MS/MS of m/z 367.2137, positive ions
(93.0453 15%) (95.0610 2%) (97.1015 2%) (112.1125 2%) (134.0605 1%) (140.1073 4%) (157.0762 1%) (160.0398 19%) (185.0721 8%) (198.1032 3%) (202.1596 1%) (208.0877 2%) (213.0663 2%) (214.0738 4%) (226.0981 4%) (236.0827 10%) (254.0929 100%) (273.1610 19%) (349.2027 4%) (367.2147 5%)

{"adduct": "[M+H]+", "formula": "C21H26N4O2", "smiles": "Cc1nccc(C(=O)Nc2cc(C(=O)N3CC(C)CC(C)C3)ccc2C)n1", "name": "N-[5-(3,5-dimethylpiperidine-1-carbonyl)-2-methylphenyl]-2-methylpyrimidine-4-carboxamide", "instrument": "Bruker timsTOF Pro 2", "collision_energy": "40 eV", "ccs": "194.1"}
